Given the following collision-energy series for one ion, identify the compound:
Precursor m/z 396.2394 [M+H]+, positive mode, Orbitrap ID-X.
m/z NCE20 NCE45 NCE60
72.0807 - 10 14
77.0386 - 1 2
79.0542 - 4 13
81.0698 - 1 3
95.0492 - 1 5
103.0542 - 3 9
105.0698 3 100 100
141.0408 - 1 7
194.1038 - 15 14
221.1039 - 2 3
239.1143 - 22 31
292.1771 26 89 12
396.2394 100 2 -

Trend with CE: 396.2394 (C22H30N5O2+) dominant early, 105.0698 (C8H9+) dominant late.
{"fragments": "292.1771 C14H22N5O2+, 194.1038 C8H12N5O+, 105.0698 C8H9+, 79.0542 C6H7+, 72.0807 C4H10N+", "formula": "C22H29N5O2", "smiles": "O=C(c1nnc(N2CCC3(CCOC3)C2)n1CCc1ccccc1)N1CCCC1"}
